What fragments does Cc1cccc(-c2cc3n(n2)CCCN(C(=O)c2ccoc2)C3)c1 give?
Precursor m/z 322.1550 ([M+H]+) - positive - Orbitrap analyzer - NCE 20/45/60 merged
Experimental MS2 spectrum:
M/Z	Intensity [%]
322.1549	100
95.0125	95
171.0917	26
143.0854	5
128.0618	4
199.1230	3
